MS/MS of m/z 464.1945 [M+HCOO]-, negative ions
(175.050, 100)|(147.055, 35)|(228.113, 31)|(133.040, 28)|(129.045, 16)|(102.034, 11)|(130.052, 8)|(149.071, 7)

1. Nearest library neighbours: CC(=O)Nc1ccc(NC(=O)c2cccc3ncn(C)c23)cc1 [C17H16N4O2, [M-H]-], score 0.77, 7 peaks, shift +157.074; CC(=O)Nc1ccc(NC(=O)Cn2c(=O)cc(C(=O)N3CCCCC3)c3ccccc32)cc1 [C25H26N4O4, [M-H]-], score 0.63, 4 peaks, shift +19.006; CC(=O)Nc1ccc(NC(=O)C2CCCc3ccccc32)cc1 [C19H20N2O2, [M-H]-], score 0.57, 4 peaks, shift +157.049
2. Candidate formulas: C17H31Cl2N7O (-1.0 ppm), C18H34ClF3NO2P (-1.1 ppm), C23H25N5O3 (+1.3 ppm); 54 CHNOPSFCl formulas within 5 ppm
3. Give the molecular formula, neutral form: C23H25N5O3
4. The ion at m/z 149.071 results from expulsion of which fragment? C16H17N3O4
5. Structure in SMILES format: CC(=O)Nc1ccc(NC(=O)Cn2nc(C(=O)N3CCCCC3)c3ccccc32)cc1
6. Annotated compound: N-(4-ACETAMIDOPHENYL)-2-[3-(PIPERIDINE-1-CARBONYL)-1H-INDAZOL-1-YL]ACETAMIDE
7. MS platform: Orbitrap ID-X
8. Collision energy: NCE 60%
